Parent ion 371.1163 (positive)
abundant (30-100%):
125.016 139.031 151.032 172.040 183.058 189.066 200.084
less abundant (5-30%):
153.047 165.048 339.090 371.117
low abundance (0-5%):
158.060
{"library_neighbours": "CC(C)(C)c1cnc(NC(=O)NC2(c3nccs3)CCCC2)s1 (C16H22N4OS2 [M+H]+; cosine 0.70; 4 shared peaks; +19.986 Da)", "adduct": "[M+H]+", "candidate_formulas": "C13H24ClF4O3P (+0.7 ppm), C16H20FN2O5P (-1.0 ppm), C20H19ClN2O3 (+1.6 ppm), C15H19FN4O4S (-5.6 ppm), C17H20ClF5O (-8.8 ppm); 126 CHNOPSFCl formulas within 10 ppm", "formula": "C20H19ClN2O3", "smiles": "C(CCOC)(NC(=O)c1c[nH]c(=O)c2ccccc12)c1ccc(Cl)cc1", "name": "N-[1-(4-chlorophenyl)-3-methoxypropyl]-1-oxo-1,2-dihydroisoquinoline-4-carboxamide", "instrument": "Bruker timsTOF Pro 2", "collision_energy": "20 eV", "ccs": "186.0"}
